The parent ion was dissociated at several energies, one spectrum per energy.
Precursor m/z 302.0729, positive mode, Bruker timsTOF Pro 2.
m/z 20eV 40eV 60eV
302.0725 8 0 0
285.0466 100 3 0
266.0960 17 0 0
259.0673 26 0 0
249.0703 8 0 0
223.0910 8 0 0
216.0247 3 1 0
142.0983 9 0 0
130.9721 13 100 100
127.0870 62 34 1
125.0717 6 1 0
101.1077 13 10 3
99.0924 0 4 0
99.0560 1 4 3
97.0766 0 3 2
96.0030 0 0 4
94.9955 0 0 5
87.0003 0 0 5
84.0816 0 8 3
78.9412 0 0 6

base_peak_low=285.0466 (C12H14ClN2O2S+); base_peak_high=130.9721 (C5H4ClS+)
Which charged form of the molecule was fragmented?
[M+H]+
Label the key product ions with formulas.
285.0466 C12H14ClN2O2S+, 266.0960 C12H16N3O2S+, 259.0673 C11H16ClN2OS+, 130.9721 C5H4ClS+, 127.0870 C6H11N2O+, 101.1077 C5H13N2+
Suggest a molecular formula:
C12H16ClN3O2S
Translate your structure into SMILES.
NC(=O)N1CCCN(C(=O)Cc2ccc(Cl)s2)CC1
